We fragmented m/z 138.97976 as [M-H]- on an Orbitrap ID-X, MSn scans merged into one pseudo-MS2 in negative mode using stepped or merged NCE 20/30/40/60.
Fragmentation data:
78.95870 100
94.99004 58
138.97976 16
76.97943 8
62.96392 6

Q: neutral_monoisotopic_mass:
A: 139.9875
Q: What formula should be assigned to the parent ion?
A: C2H4O5P-
Q: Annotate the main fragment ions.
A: 94.99004 CH4O3P-, 78.95870 O3P-, 76.97943 CH2O2P-
Q: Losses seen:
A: CO2 (carbon dioxide) to 94.99004; C2H4O2 (acetic acid) to 78.95870
Q: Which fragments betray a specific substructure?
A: 78.95870 = metaphosphate
Q: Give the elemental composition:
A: C2H5O5P
Q: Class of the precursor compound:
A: Organic acids and derivatives > Organic phosphonic acids and derivatives > Organic phosphonic acids
Q: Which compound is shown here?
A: Phosphonoacetic acid
Q: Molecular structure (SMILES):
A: O=C(O)CP(=O)(O)O
